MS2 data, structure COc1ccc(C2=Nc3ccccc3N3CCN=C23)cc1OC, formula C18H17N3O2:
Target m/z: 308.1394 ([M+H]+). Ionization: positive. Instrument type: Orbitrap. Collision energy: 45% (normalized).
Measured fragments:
dominant: [292.1082 / 293.1159 / 308.1392]
intermediate: [172.0864 / 214.0724 / 236.0820 / 262.0756 / 263.1050 / 264.0769 / 264.1129 / 278.0918]
minor: [248.0814]
